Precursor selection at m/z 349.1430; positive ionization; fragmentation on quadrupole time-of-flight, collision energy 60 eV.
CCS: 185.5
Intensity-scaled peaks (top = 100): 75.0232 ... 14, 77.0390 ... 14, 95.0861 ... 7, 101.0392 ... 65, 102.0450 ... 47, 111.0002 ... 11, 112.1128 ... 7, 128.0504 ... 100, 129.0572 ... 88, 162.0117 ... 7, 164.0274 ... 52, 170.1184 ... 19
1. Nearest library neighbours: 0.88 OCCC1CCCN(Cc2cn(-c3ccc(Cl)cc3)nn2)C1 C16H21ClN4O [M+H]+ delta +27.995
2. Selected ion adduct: [M+H]+
3. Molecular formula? C17H21ClN4O2
4. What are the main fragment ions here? 170.1184 C9H16NO2+; 77.0390 C6H5+; 75.0232 C6H3+
5. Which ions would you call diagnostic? 77.0390 = phenyl
6. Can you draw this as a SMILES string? CC1CCC(C(=O)O)C(C)N1Cc1cn(-c2ccc(Cl)cc2)nn1
